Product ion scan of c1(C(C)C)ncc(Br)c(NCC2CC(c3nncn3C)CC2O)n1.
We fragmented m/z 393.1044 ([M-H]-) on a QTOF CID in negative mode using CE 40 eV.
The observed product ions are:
78.9184 78 Br-
119.0475 125
134.0734 281 C7H8N3-
213.9975 999 C7H9BrN3-
393.1033 107 C16H22BrN6O-
